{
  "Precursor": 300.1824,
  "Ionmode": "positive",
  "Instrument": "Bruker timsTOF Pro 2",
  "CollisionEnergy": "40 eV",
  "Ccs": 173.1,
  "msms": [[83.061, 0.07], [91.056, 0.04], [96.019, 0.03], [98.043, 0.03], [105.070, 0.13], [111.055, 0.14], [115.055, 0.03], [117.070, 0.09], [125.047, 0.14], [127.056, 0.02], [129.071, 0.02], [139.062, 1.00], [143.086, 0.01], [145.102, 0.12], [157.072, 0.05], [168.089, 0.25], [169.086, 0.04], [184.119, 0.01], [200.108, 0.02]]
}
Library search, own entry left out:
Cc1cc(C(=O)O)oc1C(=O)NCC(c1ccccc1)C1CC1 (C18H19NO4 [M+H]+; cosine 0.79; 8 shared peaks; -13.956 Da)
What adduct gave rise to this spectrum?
[M+H]+
What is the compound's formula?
C16H21N5O
Assign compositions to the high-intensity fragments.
168.089 C6H10N5O+; 145.102 C11H13+; 139.062 C5H7N4O+; 125.047 C4H5N4O+; 117.070 C9H9+; 115.055 C9H7+; 96.019 C3H2N3O+; 91.056 C7H7+
Assigned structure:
CC1(C)CN(C(=O)c2cn(CCN)nn2)C1c1ccccc1
